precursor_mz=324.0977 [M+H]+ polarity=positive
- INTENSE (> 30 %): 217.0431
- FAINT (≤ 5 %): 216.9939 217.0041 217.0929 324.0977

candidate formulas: C15H15F2N3OS (+0.1 ppm), C7H17ClF3N7S (-0.8 ppm), C9H17N5O6S (+1.5 ppm), C12H13F4N3O3 (+3.5 ppm), C10H10FN9O3 (+4.2 ppm); 31 CHNOPSFCl formulas within 5 ppm
formula: C15H15F2N3OS
fragments: 217.0431 C11H9N2OS+
smiles: Cc1csc(-c2ccc(NC(=O)N3CCC(F)(F)C3)cc2)n1
name: 3,3-difluoro-N-[4-(4-methyl-1,3-thiazol-2-yl)phenyl]pyrrolidine-1-carboxamide
instrument: Orbitrap ID-X
collision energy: NCE 30%
